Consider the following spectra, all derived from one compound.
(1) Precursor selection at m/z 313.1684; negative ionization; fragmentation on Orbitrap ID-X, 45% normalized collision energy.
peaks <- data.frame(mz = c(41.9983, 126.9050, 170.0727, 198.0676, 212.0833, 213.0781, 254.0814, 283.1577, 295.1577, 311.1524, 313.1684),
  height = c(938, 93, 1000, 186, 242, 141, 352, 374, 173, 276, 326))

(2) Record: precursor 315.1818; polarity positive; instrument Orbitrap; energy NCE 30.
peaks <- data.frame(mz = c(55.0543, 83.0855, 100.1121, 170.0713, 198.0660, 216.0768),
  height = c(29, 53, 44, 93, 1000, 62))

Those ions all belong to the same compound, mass 314.1757 from 313.1684 as [M-H]-, 314.1745 from 315.1818 as [M+H]+.
{"formula": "C17H22N4O2", "fragments": "from the [M+H]+ precursor, 198.0660 C11H8N3O+, 170.0713 C10H8N3+, 100.1121 C6H14N+, 83.0855 C6H11+", "smiles": "CCC(C)C(CO)NC(=O)c1cccc(Nc2ncccn2)c1"}
